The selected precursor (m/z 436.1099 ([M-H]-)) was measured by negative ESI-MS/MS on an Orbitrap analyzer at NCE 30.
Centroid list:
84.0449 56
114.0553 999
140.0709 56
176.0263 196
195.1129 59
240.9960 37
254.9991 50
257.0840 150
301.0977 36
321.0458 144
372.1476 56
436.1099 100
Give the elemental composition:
C20H24ClN3O4S
2D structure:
CC1=C(c2cccc(Cl)c2)S(=O)(=O)N=C1N1CCC(NC(=O)C2CCCO2)CC1
What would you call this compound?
N-{1-[5-(3-CHLOROPHENYL)-4-METHYL-1,1-DIOXIDO-3-ISOTHIAZOLYL]-4-PIPERIDINYL}TETRAHYDRO-2-FURANCARBOXAMIDE
